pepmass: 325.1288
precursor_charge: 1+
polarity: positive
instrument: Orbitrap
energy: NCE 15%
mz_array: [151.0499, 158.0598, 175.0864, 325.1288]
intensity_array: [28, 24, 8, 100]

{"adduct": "[M+H]+", "formula": "C17H16N4O3", "precursor_ion": "C17H17N4O3+", "rdbe": "12", "groups": "amide, pyridine, furan, pyrimidine", "smiles": "Cc1cc(=O)n(CC(=O)NCc2ccc(-c3ccoc3)nc2)cn1"}
